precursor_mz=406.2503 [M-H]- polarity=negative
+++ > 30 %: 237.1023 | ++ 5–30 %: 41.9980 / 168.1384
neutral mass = 407.2573
formula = C25H33N3O2
fragments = 237.1023 C15H13N2O-, 41.9980 CNO-
diagnostic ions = 41.9980 = cyanate
class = Organic acids and derivatives > Carboxylic acids and derivatives
groups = amide, benzene ring, pyridine
name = trans-N-[(2R)-1-oxo-3-phenyl-1-(pyridin-3-ylmethylamino)propan-2-yl]-4-propan-2-ylcyclohexane-1-carboxamide
smiles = CC(C)C1CCC(C(=O)NC(Cc2ccccc2)C(=O)NCc2cccnc2)CC1
instrument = Orbitrap ID-X
collision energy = 30% (normalized)
